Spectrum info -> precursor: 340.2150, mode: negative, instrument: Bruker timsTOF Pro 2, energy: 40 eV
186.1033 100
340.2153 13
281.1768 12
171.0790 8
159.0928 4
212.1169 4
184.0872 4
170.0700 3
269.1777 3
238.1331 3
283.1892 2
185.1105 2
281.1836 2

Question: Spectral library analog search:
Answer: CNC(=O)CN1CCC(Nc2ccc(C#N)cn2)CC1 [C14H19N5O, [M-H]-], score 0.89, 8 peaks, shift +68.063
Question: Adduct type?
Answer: [M-H]-
Question: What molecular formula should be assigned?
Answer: C19H27N5O
Question: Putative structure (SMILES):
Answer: CNC(=O)CN1CCC(Nc2ncnc3ccc(C(C)C)cc23)CC1
